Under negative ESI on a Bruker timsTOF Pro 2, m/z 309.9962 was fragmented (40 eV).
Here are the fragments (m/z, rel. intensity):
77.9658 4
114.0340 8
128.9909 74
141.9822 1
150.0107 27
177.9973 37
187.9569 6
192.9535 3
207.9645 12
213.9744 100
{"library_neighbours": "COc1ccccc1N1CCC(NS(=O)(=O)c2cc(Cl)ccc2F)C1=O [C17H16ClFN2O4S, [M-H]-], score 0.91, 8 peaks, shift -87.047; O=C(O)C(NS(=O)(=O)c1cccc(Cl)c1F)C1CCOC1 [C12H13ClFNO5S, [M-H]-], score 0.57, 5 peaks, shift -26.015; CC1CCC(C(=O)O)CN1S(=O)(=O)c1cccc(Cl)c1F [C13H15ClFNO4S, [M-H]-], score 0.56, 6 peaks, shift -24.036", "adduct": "[M-H]-", "neutral_mass": "311.0030", "candidate_formulas": "C10H11ClFNO5S (+1.4 ppm), C7H2F5N7S (+7.1 ppm), C9H6FN7OS2 (-7.9 ppm), C9H8F2NO7P (+9.1 ppm); 75 CHNOPSFCl formulas within 10 ppm", "formula": "C10H11ClFNO5S", "smiles": "c1ccc(S(=O)(=O)NC(COC)C(=O)O)c(F)c1Cl", "name": "2-(3-chloro-2-fluorobenzenesulfonamido)-3-methoxypropanoic acid"}
